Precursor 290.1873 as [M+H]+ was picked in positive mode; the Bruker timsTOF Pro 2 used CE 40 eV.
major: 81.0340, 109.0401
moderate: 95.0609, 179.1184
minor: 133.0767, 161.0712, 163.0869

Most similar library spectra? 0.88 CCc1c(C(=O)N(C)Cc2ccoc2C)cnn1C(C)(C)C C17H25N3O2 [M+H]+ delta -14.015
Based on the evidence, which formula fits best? C16H23N3O2
Molecular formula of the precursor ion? C16H24N3O2+
Identify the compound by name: N-[(furan-3-yl)methyl]-N,5-dimethyl-1-(pentan-3-yl)-1H-pyrazole-3-carboxamide
Write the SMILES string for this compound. CCC(CC)n1nc(C(=O)N(C)Cc2ccoc2)cc1C
